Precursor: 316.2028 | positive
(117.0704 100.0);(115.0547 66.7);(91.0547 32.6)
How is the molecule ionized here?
[M+H]+
Neutral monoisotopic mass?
315.1947
Suggest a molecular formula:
C18H25N3O2
Annotate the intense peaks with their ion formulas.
117.0704 C9H9+, 115.0547 C9H7+, 91.0547 C7H7+
Moieties:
alcohol; tertiary amine; benzene ring
Structure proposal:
CCCc1nc(CN(CCCO)C2CCc3ccccc32)no1
MS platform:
Bruker timsTOF Pro 2
Energy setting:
60 eV
Collision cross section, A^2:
175.9
